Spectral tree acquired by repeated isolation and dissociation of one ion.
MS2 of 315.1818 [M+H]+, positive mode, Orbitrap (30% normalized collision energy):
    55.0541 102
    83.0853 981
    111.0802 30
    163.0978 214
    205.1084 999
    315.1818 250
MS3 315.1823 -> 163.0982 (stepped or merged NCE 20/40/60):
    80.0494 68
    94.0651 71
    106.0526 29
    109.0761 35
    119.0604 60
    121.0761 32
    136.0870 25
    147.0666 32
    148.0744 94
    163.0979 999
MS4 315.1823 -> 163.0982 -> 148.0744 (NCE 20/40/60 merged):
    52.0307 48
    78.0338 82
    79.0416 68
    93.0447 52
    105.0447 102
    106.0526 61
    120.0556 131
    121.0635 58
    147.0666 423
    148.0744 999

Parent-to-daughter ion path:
C17H23N4O2+ -(C9H12O2)-> C8H11N4+ -(CH3)-> C7H8N4+
Q: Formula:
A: C17H22N4O2
Q: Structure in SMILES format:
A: Cc1cc(C)c(-c2noc(C)n2)c(NC(=O)C2CCCCC2)n1
Q: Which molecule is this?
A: N-[4,6-DIMETHYL-3-(5-METHYL-1,2,4-OXADIAZOL-3-YL)PYRIDIN-2-YL]CYCLOHEXANECARBOXAMIDE
